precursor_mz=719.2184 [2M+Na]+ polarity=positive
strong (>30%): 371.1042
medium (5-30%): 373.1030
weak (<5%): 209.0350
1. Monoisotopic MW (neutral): 348.1144
2. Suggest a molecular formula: C17H20N2O4S
3. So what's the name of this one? N-[1-(2,3-dihydro-1,4-benzodioxin-6-yl)ethyl]-3-(4-methyl-2-oxo-2,3-dihydro-1,3-thiazol-3-yl)propanamide
4. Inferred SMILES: Cc1csc(=O)n1CCC(=O)NC(C)c1ccc2c(c1)OCCO2
5. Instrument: Bruker timsTOF Pro 2
6. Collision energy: stepped 20/40/60 eV
7. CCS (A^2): 254.2
